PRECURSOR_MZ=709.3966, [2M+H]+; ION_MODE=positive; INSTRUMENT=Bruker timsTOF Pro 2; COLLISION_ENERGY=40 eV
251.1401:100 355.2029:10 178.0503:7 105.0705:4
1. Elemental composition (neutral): C21H26N2O3
2. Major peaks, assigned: 355.2029 C21H27N2O3+; 251.1401 C13H19N2O3+; 178.0503 C9H8NO3+; 105.0705 C8H9+
3. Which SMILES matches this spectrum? CCCCN(C(=O)c1cc(C(N)=O)ccc1OC)C(C)c1ccccc1
